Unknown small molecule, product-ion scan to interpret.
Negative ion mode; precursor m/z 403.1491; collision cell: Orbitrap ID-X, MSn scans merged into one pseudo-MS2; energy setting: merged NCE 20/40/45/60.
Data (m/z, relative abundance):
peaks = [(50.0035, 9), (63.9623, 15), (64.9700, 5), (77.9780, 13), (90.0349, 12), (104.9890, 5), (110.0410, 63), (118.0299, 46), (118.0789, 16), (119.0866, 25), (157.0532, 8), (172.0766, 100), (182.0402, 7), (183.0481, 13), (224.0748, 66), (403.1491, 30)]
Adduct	[M-H]-
Precursor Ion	C21H24FN2O3S-
Fragments	224.0748 C11H14NO2S-, 183.0481 C9H11O2S-, 172.0766 C11H10NO-, 119.0866 C9H11-, 118.0789 C9H10-, 118.0299 C7H4NO-, 110.0410 C6H5FN-, 63.9623 O2S-
Formula	C21H25FN2O3S
Smiles	Cc1cc(C)c(S(=O)(=O)N2CCCC(C(=O)Nc3ccccc3F)C2)c(C)c1
